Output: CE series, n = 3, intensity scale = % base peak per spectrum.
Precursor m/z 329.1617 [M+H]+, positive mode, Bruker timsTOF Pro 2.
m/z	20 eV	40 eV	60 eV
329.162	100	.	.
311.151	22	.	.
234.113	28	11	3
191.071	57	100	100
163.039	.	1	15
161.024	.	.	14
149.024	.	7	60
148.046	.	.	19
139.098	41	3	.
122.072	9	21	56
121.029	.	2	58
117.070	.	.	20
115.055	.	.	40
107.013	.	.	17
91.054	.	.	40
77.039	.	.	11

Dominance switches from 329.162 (C17H21N4O3+) to 191.071 (C11H11O3+) across the collision energy range.
Major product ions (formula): 311.151 C17H19N4O2+, 234.113 C13H16NO3+, 191.071 C11H11O3+, 163.039 C9H7O3+, 161.024 C9H5O3+, 149.024 C8H5O3+, 139.098 C6H11N4+, 122.072 C6H8N3+
What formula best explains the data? C17H20N4O3
Proposed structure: CC1(C)Cc2ccc(C(=O)NCCNc3ncccn3)c(O)c2O1
